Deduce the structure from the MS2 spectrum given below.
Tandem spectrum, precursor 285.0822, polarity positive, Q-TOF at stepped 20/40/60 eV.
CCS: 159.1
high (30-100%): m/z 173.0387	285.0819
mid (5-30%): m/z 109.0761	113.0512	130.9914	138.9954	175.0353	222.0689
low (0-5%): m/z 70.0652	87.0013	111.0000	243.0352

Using [M+H]+, the arithmetic 285.0822 - 1.0073 gives 284.0749 Da for M.
Even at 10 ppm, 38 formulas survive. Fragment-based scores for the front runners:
C12H17N2O2PS +0.3 ppm, 100%
C8H14F2N4O3S -1.9 ppm, 98%
C11H13FN4O2S +2.1 ppm, 100%
C9H15F2N2O4P +4.1 ppm, 100%
C8H11F3N4O4 +5.9 ppm, 98%
Fragments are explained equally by C11H13FN4O2S and C12H17N2O2PS; identified formula C11H13FN4O2S (+2.1 ppm, RDBE 7).
Formulas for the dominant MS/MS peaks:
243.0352 C8H8FN4O2S+, loss of propene (C3H6)
173.0387 C6H9N2O2S+, loss of C5H5FN2
138.9954 C5H3N2OS+, loss of C6H11FN2O
130.9914 C3H3N2O2S+, loss of C8H11FN2
113.0512 C5H6FN2+, loss of C6H8N2O2S
109.0761 C6H9N2+, loss of C5H5FN2O2S
87.0013 C2H3N2S+, loss of C9H11FN2O2
Here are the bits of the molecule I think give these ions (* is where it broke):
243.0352 *n1cnc(S(=O)(=O)Nc2ncccc2F)c1
173.0387 *S(=O)(=O)c1cn(C(C)C)cn1
130.9914 *n1cnc(S(*)(=O)=O)c1
113.0512 *Nc1ncccc1F
Identity: N-(3-fluoropyridin-2-yl)-1-(propan-2-yl)-1H-imidazole-4-sulfonamide, C11H13FN4O2S, structure CC(C)n1cnc(S(=O)(=O)Nc2ncccc2F)c1.
